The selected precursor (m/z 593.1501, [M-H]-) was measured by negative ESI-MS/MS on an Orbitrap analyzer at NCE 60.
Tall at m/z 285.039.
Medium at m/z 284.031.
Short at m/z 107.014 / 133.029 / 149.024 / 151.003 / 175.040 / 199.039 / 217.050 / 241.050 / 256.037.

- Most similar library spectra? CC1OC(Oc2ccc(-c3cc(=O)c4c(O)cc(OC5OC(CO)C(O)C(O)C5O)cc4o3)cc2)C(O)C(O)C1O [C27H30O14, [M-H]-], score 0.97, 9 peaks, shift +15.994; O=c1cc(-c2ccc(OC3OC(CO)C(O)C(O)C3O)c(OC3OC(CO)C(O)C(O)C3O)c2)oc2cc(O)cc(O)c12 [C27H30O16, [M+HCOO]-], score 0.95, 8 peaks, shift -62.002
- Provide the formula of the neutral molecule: C27H30O15
- Note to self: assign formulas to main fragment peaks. 285.039 C15H9O6-, 284.031 C15H8O6-, 151.003 C7H3O4-, 133.029 C8H5O2-
- Compound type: Phenylpropanoids and polyketides > Flavonoids > Flavonoid glycosides
- Deduced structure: CC1OC(OCC2OC(Oc3cc(O)c4c(=O)cc(-c5ccc(O)c(O)c5)oc4c3)C(O)C(O)C2O)C(O)C(O)C1O
- Which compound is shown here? Luteolin 7-rutinoside
- Has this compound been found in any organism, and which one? Mentha x piperita, Cynara cardunculus, Trachycarpus wagnerianus, Trachycarpus fortunei and others
